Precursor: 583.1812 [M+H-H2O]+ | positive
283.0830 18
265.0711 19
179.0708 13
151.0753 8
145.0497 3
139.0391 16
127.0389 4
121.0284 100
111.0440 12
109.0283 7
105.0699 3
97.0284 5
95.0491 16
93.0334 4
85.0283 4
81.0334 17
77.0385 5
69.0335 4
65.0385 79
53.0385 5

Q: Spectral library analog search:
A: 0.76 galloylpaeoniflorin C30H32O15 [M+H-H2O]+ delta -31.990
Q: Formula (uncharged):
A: C30H32O13
Q: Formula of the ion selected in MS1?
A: C30H31O12+
Q: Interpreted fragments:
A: 265.0711 C13H13O6+; 139.0391 C7H7O3+; 121.0284 C7H5O2+; 81.0334 C5H5O+; 65.0385 C5H5+
Q: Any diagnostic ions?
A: 77.0385 = phenyl
Q: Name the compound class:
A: Prenol lipids
Q: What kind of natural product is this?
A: Terpenoids / Monoterpenoids / Pinane monoterpenoids
Q: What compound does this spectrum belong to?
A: mudanpioside C
Q: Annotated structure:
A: CC12CC3(O)OC(O1)C1(COC(=O)c4ccccc4)C3CC21OC1OC(COC(=O)c2ccc(O)cc2)C(O)C(O)C1O
Q: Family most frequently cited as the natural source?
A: Paeoniaceae
Q: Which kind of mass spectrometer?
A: Orbitrap ID-X, MSn scans merged into one pseudo-MS2
Q: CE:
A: NCE 20/30/40/60 merged
